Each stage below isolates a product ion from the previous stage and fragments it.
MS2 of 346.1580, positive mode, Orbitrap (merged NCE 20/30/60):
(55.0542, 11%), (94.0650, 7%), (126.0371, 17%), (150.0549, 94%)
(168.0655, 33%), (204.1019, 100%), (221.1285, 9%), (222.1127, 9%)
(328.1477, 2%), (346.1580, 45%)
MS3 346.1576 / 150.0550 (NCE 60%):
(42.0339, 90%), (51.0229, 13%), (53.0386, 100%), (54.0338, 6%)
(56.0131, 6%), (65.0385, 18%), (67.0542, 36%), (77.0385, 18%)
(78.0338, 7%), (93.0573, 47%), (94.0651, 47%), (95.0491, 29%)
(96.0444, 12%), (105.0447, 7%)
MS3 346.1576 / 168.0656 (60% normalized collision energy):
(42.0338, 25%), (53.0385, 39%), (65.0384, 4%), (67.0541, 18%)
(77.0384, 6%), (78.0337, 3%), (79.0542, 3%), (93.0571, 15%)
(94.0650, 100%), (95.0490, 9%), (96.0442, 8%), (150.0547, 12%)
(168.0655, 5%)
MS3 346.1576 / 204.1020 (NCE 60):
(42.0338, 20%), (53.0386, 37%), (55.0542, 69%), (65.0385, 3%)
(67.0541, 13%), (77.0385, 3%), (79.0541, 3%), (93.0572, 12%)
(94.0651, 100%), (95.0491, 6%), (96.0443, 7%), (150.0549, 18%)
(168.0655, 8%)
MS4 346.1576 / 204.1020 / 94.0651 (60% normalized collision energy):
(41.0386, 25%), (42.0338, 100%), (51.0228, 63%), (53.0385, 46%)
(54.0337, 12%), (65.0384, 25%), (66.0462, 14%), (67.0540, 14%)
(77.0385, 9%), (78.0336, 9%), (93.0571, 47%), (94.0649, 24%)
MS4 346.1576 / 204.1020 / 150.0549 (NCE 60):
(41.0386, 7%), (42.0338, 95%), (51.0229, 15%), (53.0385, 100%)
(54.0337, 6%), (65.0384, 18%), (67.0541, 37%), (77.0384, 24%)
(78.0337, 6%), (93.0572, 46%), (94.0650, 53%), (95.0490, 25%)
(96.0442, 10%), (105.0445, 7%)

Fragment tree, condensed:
C18H24N3O2S+, minus C10H16N2S gives C8H8NO2+
C18H24N3O2S+, minus C6H10N2S gives C12H14NO2+, minus C6H6O2 gives C6H8N+
C18H24N3O2S+, minus C6H10N2S gives C12H14NO2+, minus C4H6 gives C8H8NO2+
adduct: [M+H]+
formula: C18H23N3O2S
smiles: Cc1nc(CCNC(=O)c2c(C)cc(C)n(CC3CC3)c2=O)cs1
